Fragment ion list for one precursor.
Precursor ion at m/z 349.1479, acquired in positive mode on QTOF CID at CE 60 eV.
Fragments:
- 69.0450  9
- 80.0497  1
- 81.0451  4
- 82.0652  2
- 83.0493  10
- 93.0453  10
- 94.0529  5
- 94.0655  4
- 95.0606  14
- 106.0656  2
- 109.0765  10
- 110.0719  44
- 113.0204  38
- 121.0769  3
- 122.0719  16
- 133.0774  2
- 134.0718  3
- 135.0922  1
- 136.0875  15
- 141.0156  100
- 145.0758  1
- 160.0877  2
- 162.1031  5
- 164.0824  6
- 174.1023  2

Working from [M+H]+: M = 349.1479 - 1.0073 = 348.1406 Da.
70 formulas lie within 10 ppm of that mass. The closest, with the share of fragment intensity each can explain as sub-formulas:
C12H16N10O3 -0.2 ppm, 100%
C10H18F2N10S +0.4 ppm, 100%
C17H18F2N4O2 +2.4 ppm, 100%
C12H16N10O3 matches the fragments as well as C17H18F2N4O2; still, the formula is C17H18F2N4O2 (+2.4 ppm, RDBE 10).
Given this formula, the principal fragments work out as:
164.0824 C8H10N3O+, loss of C9H9F2NO
162.1031 C9H12N3+, loss of C8H7F2NO2
141.0156 C7H3F2O+, loss of C10H16N4O
136.0875 C7H10N3+, loss of C10H9F2NO2
113.0204 C6H3F2+, loss of C11H16N4O2
95.0606 C5H7N2+, loss of C12H12F2N2O2
94.0529 C5H6N2+, loss of C12H13F2N2O2
93.0453 C5H5N2+, loss of C12H14F2N2O2
83.0493 C5H7O+, loss of C12H12F2N4O
Pieces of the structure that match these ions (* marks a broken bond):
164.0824 *COCC(*)Nc1ccnc(C)n1
141.0156 *C(=O)c1cccc(F)c1F
136.0875 *CC(*)Nc1ccnc(C)n1
113.0204 *c1cccc(F)c1F
Identified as Cc1nccc(NC2COCCC2NC(=O)c2cccc(F)c2F)n1 (molecular formula C17H18F2N4O2).
